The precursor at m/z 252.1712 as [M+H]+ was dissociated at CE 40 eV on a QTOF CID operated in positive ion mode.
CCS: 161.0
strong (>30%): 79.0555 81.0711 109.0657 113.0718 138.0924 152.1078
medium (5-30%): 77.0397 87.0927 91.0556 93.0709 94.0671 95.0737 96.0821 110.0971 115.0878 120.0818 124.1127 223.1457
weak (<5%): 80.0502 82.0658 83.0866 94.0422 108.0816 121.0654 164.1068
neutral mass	251.1634
precursor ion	C13H22N3O2+
fragments	152.1078 C9H14NO+; 138.0924 C8H12NO+; 120.0818 C8H10N+; 113.0718 C5H9N2O+; 110.0971 C7H12N+; 109.0657 C7H9O+; 81.0711 C6H9+; 79.0555 C6H7+
formula	C13H21N3O2
rdbe	5
groups	amide, lactam, secondary amine, piperidine, piperazine
smiles	C1CNC(=O)C(C)N1C(=O)C1CC12CCNCC2
